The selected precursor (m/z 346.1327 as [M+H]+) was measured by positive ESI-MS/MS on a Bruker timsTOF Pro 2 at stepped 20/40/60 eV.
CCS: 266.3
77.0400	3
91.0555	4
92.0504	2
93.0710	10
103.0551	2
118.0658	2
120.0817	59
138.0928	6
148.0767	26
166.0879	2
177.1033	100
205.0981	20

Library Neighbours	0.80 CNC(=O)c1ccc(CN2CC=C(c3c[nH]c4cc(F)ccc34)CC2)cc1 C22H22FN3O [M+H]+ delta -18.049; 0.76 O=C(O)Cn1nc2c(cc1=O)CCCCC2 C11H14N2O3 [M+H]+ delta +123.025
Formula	C18H20ClN3O2
Smiles	Cc1ccc(NC(=O)CNC(=O)c2ccc(C(C)C)cn2)c(Cl)c1
